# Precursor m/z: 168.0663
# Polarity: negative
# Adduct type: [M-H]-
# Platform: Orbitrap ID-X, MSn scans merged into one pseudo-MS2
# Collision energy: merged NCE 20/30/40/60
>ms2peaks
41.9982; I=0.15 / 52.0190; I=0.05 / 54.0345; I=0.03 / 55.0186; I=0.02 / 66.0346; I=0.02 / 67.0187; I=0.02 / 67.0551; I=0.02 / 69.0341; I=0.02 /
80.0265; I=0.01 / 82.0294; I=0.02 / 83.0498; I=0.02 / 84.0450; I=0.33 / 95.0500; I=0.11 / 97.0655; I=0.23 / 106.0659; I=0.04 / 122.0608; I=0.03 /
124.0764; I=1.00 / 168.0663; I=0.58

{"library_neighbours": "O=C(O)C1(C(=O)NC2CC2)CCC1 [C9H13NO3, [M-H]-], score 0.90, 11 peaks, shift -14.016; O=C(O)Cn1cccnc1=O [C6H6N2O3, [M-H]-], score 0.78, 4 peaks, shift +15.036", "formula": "C8H11NO3", "smiles": "O=C(O)C1(C(=O)NC2CC2)CC1"}
